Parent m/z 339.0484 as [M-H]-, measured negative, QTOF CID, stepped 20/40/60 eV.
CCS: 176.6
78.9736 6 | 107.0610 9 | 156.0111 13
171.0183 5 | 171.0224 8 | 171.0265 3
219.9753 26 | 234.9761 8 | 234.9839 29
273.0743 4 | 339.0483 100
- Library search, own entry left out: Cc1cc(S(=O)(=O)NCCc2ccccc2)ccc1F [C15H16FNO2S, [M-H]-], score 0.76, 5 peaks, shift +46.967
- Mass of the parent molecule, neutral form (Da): 340.0551
- Based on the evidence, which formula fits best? C14H16N2O4S2
- Assign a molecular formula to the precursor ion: C14H15N2O4S2-
- Top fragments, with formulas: 234.9839 C6H7N2O4S2-, 219.9753 C6H6NO4S2-, 156.0111 C6H6NO2S-
- Hydrogen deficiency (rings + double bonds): 8
- Which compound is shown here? N1-[(4-methylphenyl)methyl]benzene-1,3-disulfonamide
- Which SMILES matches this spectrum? Cc1ccc(CNS(=O)(=O)c2cccc(S(N)(=O)=O)c2)cc1
